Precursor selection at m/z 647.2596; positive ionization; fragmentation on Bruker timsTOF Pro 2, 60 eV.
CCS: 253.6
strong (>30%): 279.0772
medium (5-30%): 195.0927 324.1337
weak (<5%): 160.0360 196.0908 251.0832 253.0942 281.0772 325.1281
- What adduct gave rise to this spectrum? [2M+H]+
- What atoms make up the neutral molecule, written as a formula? C18H17N3O3
- Precursor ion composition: C36H35N6O6+
- Candidate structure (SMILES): CCNC(=O)c1cccc(NC(=O)c2cc3nc(C)ccc3o2)c1
